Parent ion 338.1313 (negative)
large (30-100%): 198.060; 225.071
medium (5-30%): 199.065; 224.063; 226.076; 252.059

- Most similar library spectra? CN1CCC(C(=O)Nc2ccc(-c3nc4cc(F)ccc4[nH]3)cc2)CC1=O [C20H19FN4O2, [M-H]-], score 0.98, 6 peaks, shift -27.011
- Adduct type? [M-H]-
- Neutral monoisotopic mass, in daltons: 339.1383
- Candidate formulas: C19H18FN3O2 (+0.8 ppm), C11H25N5O3S2 (-3.8 ppm), C12H15F2N9O (+5.3 ppm); 49 CHNOPSFCl formulas within 10 ppm
- Which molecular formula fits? C19H18FN3O2
- For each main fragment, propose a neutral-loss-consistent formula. 252.059 C14H7FN3O-; 224.063 C13H7FN3-
- So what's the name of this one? N-[4-(5-fluoro-1H-1,3-benzodiazol-2-yl)phenyl]oxane-4-carboxamide
- Translate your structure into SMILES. c1cc(-c2nc3cc(F)ccc3[nH]2)ccc1NC(=O)C1CCOCC1
- Which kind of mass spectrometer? Bruker timsTOF Pro 2
- Collision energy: 60 eV
- CCS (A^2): 187.3
